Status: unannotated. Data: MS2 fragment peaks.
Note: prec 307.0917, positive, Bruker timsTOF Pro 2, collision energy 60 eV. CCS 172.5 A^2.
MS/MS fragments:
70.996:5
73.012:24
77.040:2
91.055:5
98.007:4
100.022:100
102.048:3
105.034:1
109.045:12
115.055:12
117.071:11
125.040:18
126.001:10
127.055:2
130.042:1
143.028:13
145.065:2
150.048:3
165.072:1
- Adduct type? [M+H]+
- Precursor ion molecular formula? C15H16FN2O2S+
- Write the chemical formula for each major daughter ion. 150.048 C9H7FO+, 143.028 C5H7N2OS+, 125.040 C7H6FO+, 115.055 C9H7+, 109.045 C7H6F+
- What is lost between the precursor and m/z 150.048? C6H9N2OS
- Indicative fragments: 109.045 = fluorobenzyl
- What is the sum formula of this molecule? C15H15FN2O2S
- Annotated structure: Cc1ncsc1C(=O)NC1CCCOc2c(F)cccc21
- What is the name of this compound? N-(9-fluoro-2,3,4,5-tetrahydro-1-benzoxepin-5-yl)-4-methyl-1,3-thiazole-5-carboxamide
